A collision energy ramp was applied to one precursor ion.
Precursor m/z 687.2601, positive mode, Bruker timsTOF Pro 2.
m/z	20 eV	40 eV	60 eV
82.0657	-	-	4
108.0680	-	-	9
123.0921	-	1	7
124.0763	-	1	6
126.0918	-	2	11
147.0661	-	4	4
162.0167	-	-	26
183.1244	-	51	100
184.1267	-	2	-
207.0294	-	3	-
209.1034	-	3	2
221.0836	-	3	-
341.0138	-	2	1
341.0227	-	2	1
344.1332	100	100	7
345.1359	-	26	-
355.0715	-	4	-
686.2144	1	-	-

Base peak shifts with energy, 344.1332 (C14H17F3N5O2+) first, then 183.1244 (C8H15N4O+) at the top of the ramp.
Adduct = [2M+H]+
Fragments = 344.1332 C14H17F3N5O2+, 183.1244 C8H15N4O+
Formula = C14H16F3N5O2
Smiles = COC1CN(C(=O)c2c[nH]c(C(F)(F)F)c2)CC1c1cn(C)nn1
